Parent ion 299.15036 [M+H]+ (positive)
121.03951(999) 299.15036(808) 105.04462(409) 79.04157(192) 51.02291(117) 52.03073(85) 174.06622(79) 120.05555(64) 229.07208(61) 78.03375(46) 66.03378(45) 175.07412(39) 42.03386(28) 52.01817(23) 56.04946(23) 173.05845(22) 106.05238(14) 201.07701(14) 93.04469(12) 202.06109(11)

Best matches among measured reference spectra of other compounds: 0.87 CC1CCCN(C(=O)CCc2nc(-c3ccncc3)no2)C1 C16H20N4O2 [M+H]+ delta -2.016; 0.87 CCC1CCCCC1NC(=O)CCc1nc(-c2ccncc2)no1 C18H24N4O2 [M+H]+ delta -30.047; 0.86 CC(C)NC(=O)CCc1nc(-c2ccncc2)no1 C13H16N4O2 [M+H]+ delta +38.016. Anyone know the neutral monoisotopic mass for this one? 298.1430. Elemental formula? C16H18N4O2. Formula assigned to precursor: C16H19N4O2+. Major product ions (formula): 174.06622 C9H8N3O+; 79.04157 C5H5N+; 52.03073 C4H4+. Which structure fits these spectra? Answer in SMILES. O=C1NCCC1(c1nc(-c2ccncc2)no1)C1CCCC1. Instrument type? Orbitrap ID-X, MSn scans merged into one pseudo-MS2. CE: merged NCE 20/40/45/60.
